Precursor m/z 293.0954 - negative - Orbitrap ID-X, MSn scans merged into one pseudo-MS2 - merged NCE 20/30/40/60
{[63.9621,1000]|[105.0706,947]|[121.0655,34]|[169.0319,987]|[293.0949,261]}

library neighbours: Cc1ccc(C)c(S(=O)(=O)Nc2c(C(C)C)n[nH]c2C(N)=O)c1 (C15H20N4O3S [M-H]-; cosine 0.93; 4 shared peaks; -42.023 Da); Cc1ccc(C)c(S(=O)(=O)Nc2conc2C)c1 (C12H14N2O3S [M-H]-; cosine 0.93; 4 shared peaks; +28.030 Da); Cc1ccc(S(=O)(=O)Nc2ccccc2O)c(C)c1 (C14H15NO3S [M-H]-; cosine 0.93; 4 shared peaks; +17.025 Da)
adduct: [M-H]-
neutral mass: 294.1038
formula: C14H18N2O3S
groups: sulfonamide; benzene ring
smiles: Cc1ccc(S(=O)(=O)Nc2cc(C(C)C)on2)c(C)c1
